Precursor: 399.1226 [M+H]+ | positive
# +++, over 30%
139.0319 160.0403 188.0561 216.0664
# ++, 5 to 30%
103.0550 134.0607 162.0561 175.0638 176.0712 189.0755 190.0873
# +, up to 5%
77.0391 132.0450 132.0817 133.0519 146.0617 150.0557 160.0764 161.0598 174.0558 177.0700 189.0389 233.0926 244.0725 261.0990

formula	C20H19ClN4O3
fragments	244.0725 C12H10N3O3+, 189.0755 C9H9N4O+, 139.0319 C8H8Cl+, 134.0607 C8H8NO+, 103.0550 C8H7+
rdbe	13
smiles	Cc1c(C(=O)NC(C)c2cccc(Cl)c2)nnn1-c1ccc2c(c1)OCCO2
instrument	Bruker timsTOF Pro 2
collision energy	40 eV
ccs	203.2
